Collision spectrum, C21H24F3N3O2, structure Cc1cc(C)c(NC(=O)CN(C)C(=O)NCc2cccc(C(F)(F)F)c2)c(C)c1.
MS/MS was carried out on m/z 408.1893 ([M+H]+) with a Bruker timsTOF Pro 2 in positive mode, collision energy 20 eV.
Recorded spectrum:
(120.086,3)
(136.111,4)
(136.113,6)
(207.151,100)
(219.109,3)
(221.085,5)
(245.092,7)
(246.098,5)
(273.081,7)
(273.087,34)
CCS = 284.8
